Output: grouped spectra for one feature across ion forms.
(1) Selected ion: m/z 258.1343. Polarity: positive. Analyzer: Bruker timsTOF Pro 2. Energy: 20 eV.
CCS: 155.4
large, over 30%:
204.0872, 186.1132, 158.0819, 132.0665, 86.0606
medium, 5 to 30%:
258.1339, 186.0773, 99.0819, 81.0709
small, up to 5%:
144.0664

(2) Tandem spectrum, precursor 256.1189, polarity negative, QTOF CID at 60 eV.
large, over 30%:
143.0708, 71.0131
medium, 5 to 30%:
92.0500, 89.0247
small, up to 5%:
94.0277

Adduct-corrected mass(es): 257.1270 from 258.1343 as [M+H]+; 257.1262 from 256.1189 as [M-H]-.
1. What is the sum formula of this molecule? C12H19NO5
2. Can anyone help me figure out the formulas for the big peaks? from the [M+H]+ precursor, 204.0872 C8H14NO5+; 186.1132 C9H16NO3+; 158.0819 C7H12NO3+; 132.0665 C5H10NO3+; 86.0606 C4H8NO+
3. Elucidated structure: CC(OCC1CC1)C(=O)N1CCOCC1C(=O)O
4. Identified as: 4-[2-(cyclopropylmethoxy)propanoyl]morpholine-3-carboxylic acid
